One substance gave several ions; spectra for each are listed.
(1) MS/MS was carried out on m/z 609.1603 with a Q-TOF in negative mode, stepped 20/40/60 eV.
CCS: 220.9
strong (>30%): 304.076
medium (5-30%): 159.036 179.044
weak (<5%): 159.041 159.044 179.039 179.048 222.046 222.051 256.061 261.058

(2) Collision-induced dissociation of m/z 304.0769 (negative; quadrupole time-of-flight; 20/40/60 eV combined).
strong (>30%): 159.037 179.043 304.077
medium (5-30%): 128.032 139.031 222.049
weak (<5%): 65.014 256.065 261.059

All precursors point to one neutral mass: 305.0838 from 609.1603 as [2M-H]-; 305.0842 from 304.0769 as [M-H]-.
formula	C12H9F2N7O
fragments	from the [2M-H]- precursor, 304.076 C12H8F2N7O-; 159.036 C9H4FN2-
smiles	O=C(NCc1nnn[nH]1)c1ccn(-c2c(F)cccc2F)n1
name	1-(2,6-difluorophenyl)-N-[(1H-1,2,3,4-tetrazol-5-yl)methyl]-1H-pyrazole-3-carboxamide
